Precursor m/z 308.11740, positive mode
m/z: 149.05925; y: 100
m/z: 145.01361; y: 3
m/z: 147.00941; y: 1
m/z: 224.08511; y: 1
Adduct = [M+H]+
Candidate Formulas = C13H17N5O2S (-0.6 ppm), C10H21ClF3N3S (+1.4 ppm), C14H23Cl2NO2 (-1.5 ppm), C15H18ClN3O2 (+4.5 ppm); 20 CHNOPSFCl formulas within 5 ppm
Formula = C13H17N5O2S
Fragments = 149.05925 C9H9O2+
Rdbe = 8
Smiles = Cn1nnnc1SCCNCc1ccc2c(c1)OCCO2
Instrument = Orbitrap ID-X
Collision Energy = NCE 20
